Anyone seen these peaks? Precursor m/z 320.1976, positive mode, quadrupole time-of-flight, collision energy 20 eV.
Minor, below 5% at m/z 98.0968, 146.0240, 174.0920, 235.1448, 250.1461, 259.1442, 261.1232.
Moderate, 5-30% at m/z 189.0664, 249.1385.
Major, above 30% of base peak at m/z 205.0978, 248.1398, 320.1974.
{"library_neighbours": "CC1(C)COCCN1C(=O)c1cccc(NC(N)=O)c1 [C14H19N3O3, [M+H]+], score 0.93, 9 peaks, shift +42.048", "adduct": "[M+H]+", "candidate_formulas": "C17H25N3O3 (+2.3 ppm), C16H30ClNO3 (-3.4 ppm), C17H25F4N (-6.2 ppm), C12H25F4N3O2 (+6.4 ppm), C14H26F5NO (-9.8 ppm); 17 CHNOPSFCl formulas within 10 ppm", "formula": "C17H25N3O3", "smiles": "CC(C)NC(=O)Nc1cccc(C(=O)N2CCOCC2(C)C)c1"}
